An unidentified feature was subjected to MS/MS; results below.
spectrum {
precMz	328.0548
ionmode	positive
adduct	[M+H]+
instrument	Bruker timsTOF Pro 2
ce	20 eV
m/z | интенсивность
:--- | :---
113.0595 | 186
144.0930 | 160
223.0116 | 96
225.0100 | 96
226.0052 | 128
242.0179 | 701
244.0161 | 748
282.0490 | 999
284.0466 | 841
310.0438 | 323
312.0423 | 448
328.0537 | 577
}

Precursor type [M+H]+; M(neutral) = 328.0548 - 1.0073 = 327.0475 Da.
Allowing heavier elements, C14H18BrNO3 fits at +1.6 ppm (RDBE 6).
Diagnostic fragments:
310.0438 C14H17BrNO2+, loss of water (H2O)
282.0490 C13H17BrNO+, loss of CH2O2
242.0179 C10H13BrNO+, loss of C4H6O2
113.0595 C6H9O2+, loss of C8H10BrNO
Formula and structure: C14H18BrNO3; CC(C)(O)C(=O)N1CCOC(c2ccccc2Br)C1
